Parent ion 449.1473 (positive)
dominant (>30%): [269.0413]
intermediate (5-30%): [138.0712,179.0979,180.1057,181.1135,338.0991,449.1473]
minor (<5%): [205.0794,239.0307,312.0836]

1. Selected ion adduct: [M+H]+
2. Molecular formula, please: C21H25FN4O2S2
3. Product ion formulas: 338.0991 C15H20N3O2S2+; 269.0413 C11H13N2O2S2+; 181.1135 C10H14FN2+; 179.0979 C10H12FN2+; 138.0712 C8H9FN+
4. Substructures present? aniline nitrogen; sulfonamide; benzene ring; piperazine; thiophene; pyrazole; aryl fluoride
5. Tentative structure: c1(-c2c(C)sc(C)c2S(=O)(=O)N2CCN(c3ccccc3F)CC2)n[nH]c(C)c1C
6. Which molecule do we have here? 1-{[4-(3,4-DIMETHYL-1H-PYRAZOL-5-YL)-2,5-DIMETHYLTHIOPHEN-3-YL]SULFONYL}-4-(2-FLUOROPHENYL)PIPERAZINE
7. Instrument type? Orbitrap ID-X
8. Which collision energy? NCE 30%
